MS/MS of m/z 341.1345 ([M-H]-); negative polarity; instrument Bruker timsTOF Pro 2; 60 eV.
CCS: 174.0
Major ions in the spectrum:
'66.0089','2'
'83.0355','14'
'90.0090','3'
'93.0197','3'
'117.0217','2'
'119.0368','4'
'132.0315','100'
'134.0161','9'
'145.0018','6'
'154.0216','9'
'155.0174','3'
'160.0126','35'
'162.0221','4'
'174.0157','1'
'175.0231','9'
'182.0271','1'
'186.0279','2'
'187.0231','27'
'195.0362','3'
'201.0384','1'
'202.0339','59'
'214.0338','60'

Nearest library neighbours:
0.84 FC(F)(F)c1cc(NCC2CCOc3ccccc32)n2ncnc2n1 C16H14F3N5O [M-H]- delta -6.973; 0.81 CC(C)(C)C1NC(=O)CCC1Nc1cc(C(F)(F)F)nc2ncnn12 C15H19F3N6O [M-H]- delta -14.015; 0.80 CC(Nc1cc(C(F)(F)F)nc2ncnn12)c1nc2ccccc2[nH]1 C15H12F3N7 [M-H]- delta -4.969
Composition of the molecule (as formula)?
C14H17F3N6O
SMILES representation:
n1c(C(F)(F)F)cc(NCCC(=O)N2CCCCC2)n2ncnc12
Name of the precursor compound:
1-(piperidin-1-yl)-3-{[5-(trifluoromethyl)-[1,2,4]triazolo[1,5-a]pyrimidin-7-yl]amino}propan-1-one
